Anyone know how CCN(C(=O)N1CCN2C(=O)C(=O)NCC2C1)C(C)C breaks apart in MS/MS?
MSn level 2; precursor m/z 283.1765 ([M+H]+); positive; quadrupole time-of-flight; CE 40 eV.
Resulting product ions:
S, >30%:
170.093; 168.077; 142.098; 139.050; 126.067
M, 5-30%:
140.082; 125.072; 113.071; 111.055; 99.055; 97.076; 72.045
CCS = 165.5
